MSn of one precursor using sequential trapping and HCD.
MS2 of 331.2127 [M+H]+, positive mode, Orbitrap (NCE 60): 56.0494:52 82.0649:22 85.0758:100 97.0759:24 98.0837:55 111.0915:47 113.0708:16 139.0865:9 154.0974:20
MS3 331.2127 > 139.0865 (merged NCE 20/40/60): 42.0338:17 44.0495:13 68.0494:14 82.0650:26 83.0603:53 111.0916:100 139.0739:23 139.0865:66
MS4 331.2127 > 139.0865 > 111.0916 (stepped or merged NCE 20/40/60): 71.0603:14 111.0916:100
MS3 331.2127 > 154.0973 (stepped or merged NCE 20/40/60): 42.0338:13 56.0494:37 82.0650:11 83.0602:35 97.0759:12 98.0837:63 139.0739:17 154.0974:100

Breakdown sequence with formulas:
C18H27N4O2+ -(C11H16N2O)-> C7H11N2O+ -(CO)-> C6H11N2+
C18H27N4O2+ -(C11H15NO)-> C7H12N3O+
formula	C18H26N4O2
name	N-(4-Tert-butylphenyl)-3-(3-oxopiperazin-1-yl)azetidine-1-carboxamide
smiles	CC(C)(C)c1ccc(NC(=O)N2CC(N3CCNC(=O)C3)C2)cc1
